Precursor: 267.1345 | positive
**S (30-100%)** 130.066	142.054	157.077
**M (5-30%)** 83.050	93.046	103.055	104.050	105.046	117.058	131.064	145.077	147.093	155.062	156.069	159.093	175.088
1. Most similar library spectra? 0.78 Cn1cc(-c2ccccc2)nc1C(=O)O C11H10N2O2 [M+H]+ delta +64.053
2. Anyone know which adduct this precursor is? [M+H]+
3. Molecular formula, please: C13H18N2O4
4. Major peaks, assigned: 175.088 C10H11N2O+, 159.093 C10H11N2+, 157.077 C10H9N2+, 156.069 C10H8N2+, 142.054 C9H6N2+, 105.046 C6H5N2+, 93.046 C5H5N2+, 83.050 C5H7O+
5. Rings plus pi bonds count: 6
6. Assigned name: 6-{[(3-ethoxy-1-hydroxycyclobutyl)methyl]amino}pyridine-2-carboxylic acid
7. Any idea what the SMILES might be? CCOC1CC(O)(CNc2cccc(C(=O)O)n2)C1
8. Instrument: Bruker timsTOF Pro 2
9. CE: 40 eV
10. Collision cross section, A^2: 160.8
